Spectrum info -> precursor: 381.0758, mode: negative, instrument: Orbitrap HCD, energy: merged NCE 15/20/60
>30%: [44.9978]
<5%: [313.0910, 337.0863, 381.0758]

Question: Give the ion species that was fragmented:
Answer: [M+HCOO]-
Question: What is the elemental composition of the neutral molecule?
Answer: C15H16N2O5S
Question: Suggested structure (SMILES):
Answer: CC(=O)N1CCN(S(=O)(=O)c2ccc3oc(=O)ccc3c2)CC1
